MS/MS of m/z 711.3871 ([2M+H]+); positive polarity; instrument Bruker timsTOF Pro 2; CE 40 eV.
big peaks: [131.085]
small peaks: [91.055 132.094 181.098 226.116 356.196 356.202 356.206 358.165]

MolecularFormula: C20H25N3O3
Identify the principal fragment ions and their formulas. 356.196 C20H26N3O3+; 132.094 C10H12+; 131.085 C10H11+
Proposed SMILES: CC12CN(CC(=O)NC(c3ccccc3)C3CC3)CC1(C)C(=O)NC2=O
